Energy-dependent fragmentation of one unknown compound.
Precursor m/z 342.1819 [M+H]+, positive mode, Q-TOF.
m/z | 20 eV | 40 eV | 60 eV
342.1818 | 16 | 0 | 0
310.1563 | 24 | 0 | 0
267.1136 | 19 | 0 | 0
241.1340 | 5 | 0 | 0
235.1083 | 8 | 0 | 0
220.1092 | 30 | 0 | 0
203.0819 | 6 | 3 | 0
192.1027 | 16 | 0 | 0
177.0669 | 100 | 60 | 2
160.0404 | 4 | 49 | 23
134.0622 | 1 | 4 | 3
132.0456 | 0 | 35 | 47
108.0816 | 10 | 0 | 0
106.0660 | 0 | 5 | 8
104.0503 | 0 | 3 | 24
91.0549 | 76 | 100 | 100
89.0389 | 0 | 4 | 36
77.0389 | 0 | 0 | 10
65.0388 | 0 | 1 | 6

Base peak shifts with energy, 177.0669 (C9H9N2O2+) first, then 91.0549 (C7H7+) at the top of the ramp.
Label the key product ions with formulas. 310.1563 C18H20N3O2+; 267.1136 C16H15N2O2+; 220.1092 C11H14N3O2+; 192.1027 C11H14NO2+; 177.0669 C9H9N2O2+; 160.0404 C9H6NO2+; 132.0456 C8H6NO+; 108.0816 C7H10N+. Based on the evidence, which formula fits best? C19H23N3O3. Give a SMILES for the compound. COCCN(Cc1ccccc1)C(=O)c1ccc(CNC(N)=O)cc1. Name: N-benzyl-4-[(carbamoylamino)methyl]-N-(2-methoxyethyl)benzamide.
